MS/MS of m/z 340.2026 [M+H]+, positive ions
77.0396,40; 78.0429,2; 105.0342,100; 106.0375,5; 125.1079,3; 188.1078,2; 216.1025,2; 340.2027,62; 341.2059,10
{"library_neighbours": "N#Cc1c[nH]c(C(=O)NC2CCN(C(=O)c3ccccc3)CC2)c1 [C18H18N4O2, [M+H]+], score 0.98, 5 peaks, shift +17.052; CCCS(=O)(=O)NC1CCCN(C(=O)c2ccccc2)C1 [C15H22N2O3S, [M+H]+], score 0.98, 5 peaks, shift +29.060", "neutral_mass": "339.1947", "formula": "C20H25N3O2", "diagnostic_ions": "105.0342 = benzoyl; 77.0396 = phenyl", "smiles": "C1CCCC(c2noc(C3CCN(C(=O)c4ccccc4)CC3)n2)C1", "name": "1-benzoyl-4-(3-cyclohexyl-1,2,4-oxadiazol-5-yl)piperidine", "instrument": "Bruker timsTOF Pro 2", "collision_energy": "20/40/60 eV combined", "ccs": "190.4"}
